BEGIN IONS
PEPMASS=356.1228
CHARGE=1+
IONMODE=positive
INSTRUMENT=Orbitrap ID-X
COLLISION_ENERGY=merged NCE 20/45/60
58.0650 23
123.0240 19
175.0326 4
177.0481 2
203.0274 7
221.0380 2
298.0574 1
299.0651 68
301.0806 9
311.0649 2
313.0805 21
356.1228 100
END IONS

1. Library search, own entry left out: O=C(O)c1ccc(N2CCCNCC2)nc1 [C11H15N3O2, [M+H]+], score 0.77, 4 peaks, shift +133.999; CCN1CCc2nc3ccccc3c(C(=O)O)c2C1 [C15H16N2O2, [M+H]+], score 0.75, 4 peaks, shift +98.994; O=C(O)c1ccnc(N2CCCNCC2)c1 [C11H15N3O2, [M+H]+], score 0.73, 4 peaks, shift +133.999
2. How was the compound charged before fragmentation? [M+H]+
3. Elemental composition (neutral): C19H18FN3OS
4. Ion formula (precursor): C19H19FN3OS+
5. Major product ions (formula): 313.0805 C17H14FN2OS+; 299.0651 C16H12FN2OS+; 58.0650 C3H8N+
6. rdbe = 12
7. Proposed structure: c12cc3c(nc1sc(C(=O)c1ccc(F)cc1)c2N)CCN(CC)C3
